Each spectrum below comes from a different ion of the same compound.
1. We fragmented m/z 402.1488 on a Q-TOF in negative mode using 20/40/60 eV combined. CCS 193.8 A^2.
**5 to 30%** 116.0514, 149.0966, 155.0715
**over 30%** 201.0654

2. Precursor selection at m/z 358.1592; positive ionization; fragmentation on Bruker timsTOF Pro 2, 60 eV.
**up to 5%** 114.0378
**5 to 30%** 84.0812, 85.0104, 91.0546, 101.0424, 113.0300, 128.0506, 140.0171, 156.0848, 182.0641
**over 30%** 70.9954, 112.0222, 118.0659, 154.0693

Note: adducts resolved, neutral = 357.1506 from 402.1488 as [M+HCOO]-, 357.1519 from 358.1592 as [M+H]+.
1. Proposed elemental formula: C19H23N3O2S
2. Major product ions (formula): from the [M+H]+ precursor, 154.0693 C8H12NS+; 140.0171 C6H6NOS+; 118.0659 C8H8N+; 113.0300 C5H7NS+; 112.0222 C5H6NS+
3. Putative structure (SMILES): CNC(=O)C1Cc2ccccc2N1C(=O)c1sc(CC(C)C)nc1C
